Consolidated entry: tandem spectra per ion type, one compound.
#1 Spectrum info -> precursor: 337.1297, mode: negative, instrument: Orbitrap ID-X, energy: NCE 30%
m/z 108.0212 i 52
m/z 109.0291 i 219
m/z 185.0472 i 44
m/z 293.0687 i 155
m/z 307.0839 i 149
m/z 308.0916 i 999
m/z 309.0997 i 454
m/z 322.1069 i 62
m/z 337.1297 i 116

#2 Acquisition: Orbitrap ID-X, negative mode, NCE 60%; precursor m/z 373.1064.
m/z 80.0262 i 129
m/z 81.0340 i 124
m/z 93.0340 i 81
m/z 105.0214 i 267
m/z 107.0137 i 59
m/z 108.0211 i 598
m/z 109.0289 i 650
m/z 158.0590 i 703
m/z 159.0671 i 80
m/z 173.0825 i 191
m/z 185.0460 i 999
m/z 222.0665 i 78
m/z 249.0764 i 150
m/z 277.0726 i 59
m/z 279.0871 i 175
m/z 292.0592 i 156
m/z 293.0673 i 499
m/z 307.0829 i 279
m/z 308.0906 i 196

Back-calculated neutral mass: 338.1370 from 337.1297 as [M-H]-, 338.1370 from 373.1064 as [M+Cl]-.
- Which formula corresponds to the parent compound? C18H18N4O3
- Label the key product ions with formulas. from the [M+Cl]- precursor, 308.0906 C16H12N4O3-, 307.0829 C16H11N4O3-, 293.0673 C15H9N4O3-, 185.0460 C9H5N4O-, 158.0590 C8H6N4-
- 2D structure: CCOc1ccc(C(=O)Nc2cccc(-c3ncn[nH]3)c2)cc1OC
